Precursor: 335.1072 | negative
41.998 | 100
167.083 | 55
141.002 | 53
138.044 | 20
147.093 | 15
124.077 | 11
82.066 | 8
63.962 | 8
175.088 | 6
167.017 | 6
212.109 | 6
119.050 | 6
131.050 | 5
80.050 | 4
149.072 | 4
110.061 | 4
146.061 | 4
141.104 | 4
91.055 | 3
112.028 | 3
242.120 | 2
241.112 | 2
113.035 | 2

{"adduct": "[M-H]-", "neutral_mass": "336.1144", "candidate_formulas": "C16H20N2O4S (+0.3 ppm), C10H21N6O3PS (+3.4 ppm), C17H21FN2S2 (+4.3 ppm), C9H17FN8O3S (+4.9 ppm); 42 CHNOPSFCl formulas within 5 ppm", "formula": "C16H20N2O4S", "fragments": "167.083 C8H11N2O2-; 141.002 C6H5O2S-; 41.998 CNO-", "diagnostic_ions": "41.998 = cyanate", "groups": "amide; sulfone; benzene ring", "smiles": "C1CCCC1(NC(=O)C1Cc2ccccc2S1(=O)=O)C(=O)NC", "instrument": "Orbitrap ID-X", "collision_energy": "NCE 60"}
